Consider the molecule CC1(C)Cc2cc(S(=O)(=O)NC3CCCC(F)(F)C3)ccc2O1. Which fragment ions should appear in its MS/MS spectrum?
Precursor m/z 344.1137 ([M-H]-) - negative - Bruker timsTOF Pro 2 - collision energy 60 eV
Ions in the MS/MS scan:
30-100%: 146.073 147.081 211.043 226.054
5-30%: 63.962 77.966 162.068 252.070
0-5%: 79.981 107.038 210.034
Collision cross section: 183.8
